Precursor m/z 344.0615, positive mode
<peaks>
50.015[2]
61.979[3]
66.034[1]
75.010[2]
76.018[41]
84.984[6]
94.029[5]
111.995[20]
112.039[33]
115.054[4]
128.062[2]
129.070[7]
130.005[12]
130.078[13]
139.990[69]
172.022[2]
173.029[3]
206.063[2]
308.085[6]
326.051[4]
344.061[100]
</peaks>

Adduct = [M+H]+
Candidate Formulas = C17H14ClN3OS (-1.1 ppm), C11H15F2NO7S (+1.4 ppm), C10H13F4N5S2 (-1.8 ppm), C10H5F4N9O (-3.2 ppm); 48 CHNOPSFCl formulas within 5 ppm
Formula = C17H14ClN3OS
Smiles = Cc1ccc(-c2csc(NC(=O)c3cccnc3Cl)n2)c(C)c1
Instrument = Orbitrap ID-X, MSn scans merged into one pseudo-MS2
Collision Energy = stepped or merged NCE 15/20/40/45/60
